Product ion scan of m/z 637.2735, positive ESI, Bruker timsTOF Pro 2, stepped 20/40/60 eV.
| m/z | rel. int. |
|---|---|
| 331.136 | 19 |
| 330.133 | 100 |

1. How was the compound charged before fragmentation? [2M+Na]+
2. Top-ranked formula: C16H21NO5
